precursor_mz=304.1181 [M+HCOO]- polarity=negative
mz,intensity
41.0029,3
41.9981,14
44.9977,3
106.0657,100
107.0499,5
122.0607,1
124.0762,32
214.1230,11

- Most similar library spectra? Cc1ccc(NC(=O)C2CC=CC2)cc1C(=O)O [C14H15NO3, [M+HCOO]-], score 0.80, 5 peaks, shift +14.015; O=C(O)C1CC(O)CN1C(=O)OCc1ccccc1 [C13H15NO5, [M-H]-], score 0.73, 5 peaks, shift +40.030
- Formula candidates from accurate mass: C10H18ClN5O (-0.4 ppm), C8H14FN7O2 (+2.3 ppm), C13H19F2NS (-2.8 ppm), C15H17NO3 (-3.7 ppm), C7H19ClFN5O2 (-4.8 ppm); 8 CHNOPSFCl formulas within 5 ppm
- State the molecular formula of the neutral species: C15H17NO3
- What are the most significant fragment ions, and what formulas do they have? 214.1230 C14H16NO-, 124.0762 C7H10NO-, 107.0499 C7H7O-, 106.0657 C7H8N-, 41.9981 CNO-
- Proposed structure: Cc1ccc(NC(=O)C2C3CCCC32)cc1C(=O)O
- Instrument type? Orbitrap ID-X
- Energy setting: 60% (normalized)
